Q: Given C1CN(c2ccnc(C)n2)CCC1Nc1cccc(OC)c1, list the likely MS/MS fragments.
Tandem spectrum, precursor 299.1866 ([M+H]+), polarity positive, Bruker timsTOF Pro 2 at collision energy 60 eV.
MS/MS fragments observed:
large (>30%): 94.0531 [C5H6N2+] 122.0717 [C6H8N3+] 134.0721 [C7H8N3+] 148.0863 [C8H10N3+] 176.1188 [C10H14N3+]
medium (5-30%): 81.0454 [C4H5N2+] 93.0454 [C5H5N2+] 121.0765 [C7H9N2+]
Ion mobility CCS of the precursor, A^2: 182.7
